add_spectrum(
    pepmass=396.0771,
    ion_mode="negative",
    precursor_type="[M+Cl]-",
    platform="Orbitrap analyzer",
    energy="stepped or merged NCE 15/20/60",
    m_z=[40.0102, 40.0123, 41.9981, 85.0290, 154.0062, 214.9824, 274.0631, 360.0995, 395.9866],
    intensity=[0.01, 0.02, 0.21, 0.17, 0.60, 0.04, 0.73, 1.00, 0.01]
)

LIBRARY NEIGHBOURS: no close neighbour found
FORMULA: C19H20ClNO4
FRAGMENTS: 360.0995 C19H19ClNO4-, 274.0631 C15H13ClNO2-, 154.0062 C7H5ClNO-
SMILES: CC(C)(Oc1ccc(CCNC(=O)c2ccc(Cl)cc2)cc1)C(=O)O
NAME: bezafibrate
